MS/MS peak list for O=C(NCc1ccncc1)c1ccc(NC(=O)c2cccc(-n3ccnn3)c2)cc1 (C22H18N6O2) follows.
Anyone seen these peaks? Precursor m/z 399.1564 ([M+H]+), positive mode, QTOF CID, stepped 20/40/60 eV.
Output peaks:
[399.1564]=0.80(C22H19N6O2+) [371.1508]=0.34 [304.1079]=0.05 [291.0876]=0.47(C16H11N4O2+) [263.0820]=0.33 [196.0392]=0.18 [168.0447]=0.05 [144.0448]=1.00 [121.0292]=0.20 [120.0450]=0.07(C7H6NO+) [118.0655]=0.05(C8H8N+) [116.0499]=0.40(C8H6N+) [107.0608]=0.10(C6H7N2+) [89.0390]=0.07(C7H5+) [75.0233]=0.06(C6H3+)
